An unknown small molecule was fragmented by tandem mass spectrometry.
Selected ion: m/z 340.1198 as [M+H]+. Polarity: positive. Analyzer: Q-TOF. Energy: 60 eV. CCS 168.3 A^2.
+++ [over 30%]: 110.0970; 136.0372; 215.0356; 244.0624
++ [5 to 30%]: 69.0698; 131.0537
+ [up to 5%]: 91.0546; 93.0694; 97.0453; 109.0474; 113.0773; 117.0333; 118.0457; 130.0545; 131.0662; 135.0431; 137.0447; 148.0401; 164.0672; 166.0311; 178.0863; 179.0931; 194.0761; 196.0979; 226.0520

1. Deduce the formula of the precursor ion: C14H21F3NO3S+
2. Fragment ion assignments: 244.0624 C8H13F3NO2S+; 136.0372 C5H5F3N+; 110.0970 C7H12N+
3. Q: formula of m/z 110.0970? C7H12N+
4. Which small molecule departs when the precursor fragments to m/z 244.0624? C6H8O
5. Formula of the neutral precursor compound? C14H20F3NO3S
6. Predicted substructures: amide; pyrrolidine; trifluoromethyl
7. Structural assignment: O=C(C1CCCC1)N1CC2C(C(F)(F)F)(CCCS2(=O)=O)C1
